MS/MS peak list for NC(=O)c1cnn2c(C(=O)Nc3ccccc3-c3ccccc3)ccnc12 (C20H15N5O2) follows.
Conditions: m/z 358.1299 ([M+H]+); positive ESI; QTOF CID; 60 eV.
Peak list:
#m/z	intensidad %
64.0192	4.1
66.0348	6.7
79.0299	5.4
91.0298	47.2
92.0139	3.1
118.0405	94.6
119.0245	4.2
146.0354	100.0
151.0552	5.7
178.0656	14.2
180.0810	3.3
191.0720	2.6
204.0810	3.2
CCS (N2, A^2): 185.8
